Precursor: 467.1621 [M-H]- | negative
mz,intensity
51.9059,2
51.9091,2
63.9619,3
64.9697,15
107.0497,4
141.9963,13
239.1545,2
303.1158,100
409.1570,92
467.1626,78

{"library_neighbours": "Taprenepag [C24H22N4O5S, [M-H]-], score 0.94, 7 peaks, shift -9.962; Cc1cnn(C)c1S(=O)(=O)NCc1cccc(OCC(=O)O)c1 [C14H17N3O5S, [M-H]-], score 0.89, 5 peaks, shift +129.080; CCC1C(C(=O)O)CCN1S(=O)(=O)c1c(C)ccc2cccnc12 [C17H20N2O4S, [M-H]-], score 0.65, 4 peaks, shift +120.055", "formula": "C25H28N2O5S", "class": "Phenoxyacetic acid derivatives", "smiles": "c1cncc(S(=O)(=O)N(Cc2ccc(C(C)(C)C)cc2)Cc2cccc(OCC(=O)O)c2)c1", "name": "Evatanepag", "instrument": "Orbitrap ID-X", "collision_energy": "merged NCE 20/30/60"}
